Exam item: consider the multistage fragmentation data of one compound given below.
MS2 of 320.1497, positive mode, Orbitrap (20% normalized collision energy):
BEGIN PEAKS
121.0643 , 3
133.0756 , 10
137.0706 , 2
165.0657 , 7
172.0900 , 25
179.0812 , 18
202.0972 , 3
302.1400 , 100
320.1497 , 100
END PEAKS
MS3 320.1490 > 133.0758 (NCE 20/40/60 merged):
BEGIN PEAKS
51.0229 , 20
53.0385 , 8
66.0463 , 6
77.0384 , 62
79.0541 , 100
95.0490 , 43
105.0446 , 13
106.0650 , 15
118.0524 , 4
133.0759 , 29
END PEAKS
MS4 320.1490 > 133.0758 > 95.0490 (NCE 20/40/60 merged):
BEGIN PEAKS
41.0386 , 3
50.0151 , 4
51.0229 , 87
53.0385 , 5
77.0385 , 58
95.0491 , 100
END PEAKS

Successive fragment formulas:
C18H18N5O+ -(C10H9N3O)-> C8H9N2+
adduct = [M+H]+
formula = C18H17N5O
smiles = O=C(Nc1cccc(-c2ccn[nH]2)c1)c1ncnc2c1CCCC2
